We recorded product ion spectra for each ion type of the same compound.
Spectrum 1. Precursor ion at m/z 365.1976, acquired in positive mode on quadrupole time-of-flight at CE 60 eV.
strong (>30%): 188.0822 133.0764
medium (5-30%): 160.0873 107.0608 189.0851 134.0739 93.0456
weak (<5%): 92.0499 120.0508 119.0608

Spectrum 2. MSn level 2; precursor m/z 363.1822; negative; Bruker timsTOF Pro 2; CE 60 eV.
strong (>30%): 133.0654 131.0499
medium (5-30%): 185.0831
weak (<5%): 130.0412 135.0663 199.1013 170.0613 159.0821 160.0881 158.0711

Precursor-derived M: 364.1903 from 365.1976 as [M+H]+, 364.1895 from 363.1822 as [M-H]-.
Formula	C21H24N4O2
Fragments	from the [M-H]- precursor, 185.0831 C10H9N4-; 170.0613 C11H8NO-; 133.0654 C9H9O-; 131.0499 C9H7O-
Smiles	c12cc(OCCNC(=O)c3c(C)nn4c(C)cc(C)nc34)ccc1CCC2
